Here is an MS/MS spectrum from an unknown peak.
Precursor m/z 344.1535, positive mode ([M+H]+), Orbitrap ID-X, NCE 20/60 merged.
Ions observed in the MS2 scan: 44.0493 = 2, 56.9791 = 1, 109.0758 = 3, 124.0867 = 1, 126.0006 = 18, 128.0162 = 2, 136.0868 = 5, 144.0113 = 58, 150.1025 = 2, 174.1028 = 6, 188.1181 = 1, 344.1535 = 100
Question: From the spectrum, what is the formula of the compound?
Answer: C17H21N5OS
Question: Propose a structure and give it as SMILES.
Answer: Cc1nc(C(=O)N2CC3CN(c4ncnc(C)c4C)CC3C2)cs1
Question: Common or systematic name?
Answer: 4,5-dimethyl-6-[5-(2-methyl-1,3-thiazole-4-carbonyl)-octahydropyrrolo[3,4-c]pyrrol-2-yl]pyrimidine
